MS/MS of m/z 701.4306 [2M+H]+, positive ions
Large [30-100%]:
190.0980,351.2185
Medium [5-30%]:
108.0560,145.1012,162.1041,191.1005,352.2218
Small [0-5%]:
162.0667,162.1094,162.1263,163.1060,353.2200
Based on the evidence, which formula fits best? C21H26N4O. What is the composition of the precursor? C42H53N8O2+. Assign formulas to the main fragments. 351.2185 C21H27N4O+; 190.0980 C10H12N3O+; 162.1041 C9H12N3+. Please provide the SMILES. CC1CC(c2ccccc2)N(C(=O)C2CCN(c3cnccn3)CC2)C1. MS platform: Bruker timsTOF Pro 2. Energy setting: 60 eV. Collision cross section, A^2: 265.8.
